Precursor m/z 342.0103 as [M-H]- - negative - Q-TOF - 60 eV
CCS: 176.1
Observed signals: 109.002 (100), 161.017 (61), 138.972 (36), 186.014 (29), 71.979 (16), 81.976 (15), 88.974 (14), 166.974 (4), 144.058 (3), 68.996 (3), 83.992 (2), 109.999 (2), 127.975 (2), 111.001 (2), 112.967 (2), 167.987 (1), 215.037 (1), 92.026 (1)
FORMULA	C12H8F3N5S2
SMILES	FC(F)(F)c1nnc(NCc2csc(-c3ccccn3)n2)s1
